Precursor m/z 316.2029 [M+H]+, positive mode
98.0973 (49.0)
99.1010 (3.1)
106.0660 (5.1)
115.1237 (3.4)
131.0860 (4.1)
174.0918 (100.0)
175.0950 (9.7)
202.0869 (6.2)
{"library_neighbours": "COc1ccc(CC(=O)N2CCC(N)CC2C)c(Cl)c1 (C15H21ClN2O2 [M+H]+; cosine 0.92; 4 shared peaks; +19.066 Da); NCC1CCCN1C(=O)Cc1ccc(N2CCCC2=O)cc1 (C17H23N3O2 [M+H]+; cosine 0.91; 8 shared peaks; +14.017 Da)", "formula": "C18H25N3O2", "smiles": "CC1CC(N)CCN1C(=O)Cc1ccc(N2CCCC2=O)cc1", "instrument": "Bruker timsTOF Pro 2", "collision_energy": "40 eV", "ccs": "173.3"}
